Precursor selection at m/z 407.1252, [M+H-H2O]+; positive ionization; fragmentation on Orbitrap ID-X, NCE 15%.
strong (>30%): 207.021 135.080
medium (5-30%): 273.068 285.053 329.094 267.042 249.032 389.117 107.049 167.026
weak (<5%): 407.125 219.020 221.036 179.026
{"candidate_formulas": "C11H23ClF2N6O7 (0.0 ppm), C16H29F4O2PS2 (+0.5 ppm), C21H25ClO7 (-0.9 ppm), C14H31Cl2FN4OS2 (-3.7 ppm); 117 CHNOPSFCl formulas within 5 ppm", "formula": "C21H25ClO7", "fragments": "329.094 C19H18ClO3+; 285.053 C13H14ClO5+; 273.068 C16H14ClO2+; 207.021 C11H8ClO2+; 135.080 C9H11O+", "smiles": "CCOc1ccc(Cc2cc(C3(O)OC(CO)C(O)C(O)C3O)ccc2Cl)cc1", "name": "Dapagliflozin impurity"}
